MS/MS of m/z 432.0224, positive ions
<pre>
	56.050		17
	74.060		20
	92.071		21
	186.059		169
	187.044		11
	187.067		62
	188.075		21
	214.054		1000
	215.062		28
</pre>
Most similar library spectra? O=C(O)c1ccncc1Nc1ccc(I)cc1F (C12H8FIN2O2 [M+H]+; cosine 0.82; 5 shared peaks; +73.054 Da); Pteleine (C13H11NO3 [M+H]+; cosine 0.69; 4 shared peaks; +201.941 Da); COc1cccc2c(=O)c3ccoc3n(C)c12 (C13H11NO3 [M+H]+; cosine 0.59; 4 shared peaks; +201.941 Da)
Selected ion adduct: [M+H]+
Determine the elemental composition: C15H15FIN3O3
Label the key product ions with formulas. 214.054 C12H7FN2O+, 187.067 C11H8FN2+, 186.059 C11H7FN2+
Predicted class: Organoheterocyclic compounds > Pyridines and derivatives > Pyridinecarboxylic acids and derivatives
What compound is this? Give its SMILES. O=C(NCC(O)CO)c1ccncc1Nc1ccc(I)cc1F
Which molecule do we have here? Pimasertib
Instrument: Orbitrap ID-X
Collision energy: NCE 60%
